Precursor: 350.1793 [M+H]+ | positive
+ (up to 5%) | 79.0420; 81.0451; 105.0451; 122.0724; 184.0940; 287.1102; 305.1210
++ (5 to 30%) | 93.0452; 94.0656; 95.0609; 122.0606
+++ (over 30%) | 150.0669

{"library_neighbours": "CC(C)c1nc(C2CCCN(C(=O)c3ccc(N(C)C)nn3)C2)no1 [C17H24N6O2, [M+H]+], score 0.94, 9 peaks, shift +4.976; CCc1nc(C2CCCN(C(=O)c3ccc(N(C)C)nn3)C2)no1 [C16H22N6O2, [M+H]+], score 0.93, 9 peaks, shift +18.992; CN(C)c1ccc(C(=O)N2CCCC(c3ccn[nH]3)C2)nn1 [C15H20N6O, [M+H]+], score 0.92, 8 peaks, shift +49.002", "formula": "C17H21F2N5O", "smiles": "CN(C)c1ccc(C(=O)NCC(c2c(F)cccc2F)N(C)C)nn1", "instrument": "Bruker timsTOF Pro 2", "collision_energy": "40 eV", "ccs": "182.5"}
